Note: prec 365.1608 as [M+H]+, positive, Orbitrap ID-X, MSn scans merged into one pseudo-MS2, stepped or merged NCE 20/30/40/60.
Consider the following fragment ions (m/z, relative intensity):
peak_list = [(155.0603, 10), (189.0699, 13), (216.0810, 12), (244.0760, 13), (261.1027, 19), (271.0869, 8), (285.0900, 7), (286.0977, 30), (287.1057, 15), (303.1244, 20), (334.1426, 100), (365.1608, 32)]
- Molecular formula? C20H20N4O3
- Looking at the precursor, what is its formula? C20H21N4O3+
- Write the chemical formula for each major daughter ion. 334.1426 C19H18N4O2+; 303.1244 C18H15N4O+; 286.0977 C18H12N3O+; 271.0869 C18H11N2O+; 261.1027 C17H13N2O+; 244.0760 C17H10NO+; 189.0699 C15H9+; 155.0603 C10H7N2+
- What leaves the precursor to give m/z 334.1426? CH3O
- What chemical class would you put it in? Furans / Diphenylfurans
- Which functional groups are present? benzene ring, furan
- Proposed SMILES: CON=C(N)c1ccc(-c2ccc(-c3ccc(C(N)=NOC)cc3)o2)cc1
